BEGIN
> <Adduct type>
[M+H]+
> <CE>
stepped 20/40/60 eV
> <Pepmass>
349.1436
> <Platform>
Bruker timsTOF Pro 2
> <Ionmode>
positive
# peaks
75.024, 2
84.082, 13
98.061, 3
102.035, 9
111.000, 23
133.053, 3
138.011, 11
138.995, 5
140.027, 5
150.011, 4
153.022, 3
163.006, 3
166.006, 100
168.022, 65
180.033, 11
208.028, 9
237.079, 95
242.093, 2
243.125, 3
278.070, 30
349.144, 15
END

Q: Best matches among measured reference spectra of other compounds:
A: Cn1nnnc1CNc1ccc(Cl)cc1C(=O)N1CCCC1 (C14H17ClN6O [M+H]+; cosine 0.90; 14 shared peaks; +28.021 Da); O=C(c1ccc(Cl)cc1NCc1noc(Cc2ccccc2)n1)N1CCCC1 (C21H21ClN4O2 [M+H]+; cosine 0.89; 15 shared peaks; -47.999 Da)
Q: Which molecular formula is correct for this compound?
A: C17H21ClN4O2
Q: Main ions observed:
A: 278.070 C13H13ClN3O2+; 237.079 C12H14ClN2O+; 180.033 C8H7ClN3+; 168.022 C8H7ClNO+; 166.006 C8H5ClNO+; 138.011 C7H5ClN+; 111.000 C6H4Cl+; 102.035 C7H4N+
Q: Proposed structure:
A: CC(C)c1nc(CNc2ccc(Cl)cc2C(=O)N2CCCC2)no1
